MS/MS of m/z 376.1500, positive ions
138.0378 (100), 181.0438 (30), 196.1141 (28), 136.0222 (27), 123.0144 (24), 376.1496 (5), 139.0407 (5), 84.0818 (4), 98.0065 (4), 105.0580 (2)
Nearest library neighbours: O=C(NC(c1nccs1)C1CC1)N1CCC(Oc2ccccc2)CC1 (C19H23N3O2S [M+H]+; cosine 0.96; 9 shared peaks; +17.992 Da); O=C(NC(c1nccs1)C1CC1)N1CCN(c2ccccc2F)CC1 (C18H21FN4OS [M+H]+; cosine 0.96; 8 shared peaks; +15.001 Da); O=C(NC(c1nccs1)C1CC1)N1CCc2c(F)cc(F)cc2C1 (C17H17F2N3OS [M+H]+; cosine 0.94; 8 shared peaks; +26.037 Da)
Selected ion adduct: [M+H]+
Neutral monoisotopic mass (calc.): 375.1417
Possible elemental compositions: C19H22FN3O2S (+2.8 ppm), C12H27Cl2N5O4 (-3.4 ppm), C14H20F3N7S (-6.9 ppm), C18H30ClNOS2 (-8.0 ppm); 98 CHNOPSFCl formulas within 10 ppm
Neutral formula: C19H22FN3O2S
Major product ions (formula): 196.1141 C11H15FNO+, 84.0818 C5H10N+
Propose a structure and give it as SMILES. O=C(NC(c1nccs1)C1CC1)N1CCC(Oc2ccc(F)cc2)CC1
Compound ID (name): N-[cyclopropyl(1,3-thiazol-2-yl)methyl]-4-(4-fluorophenoxy)piperidine-1-carboxamide
Which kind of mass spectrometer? Bruker timsTOF Pro 2
CE: 20/40/60 eV combined
Collision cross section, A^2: 192.7
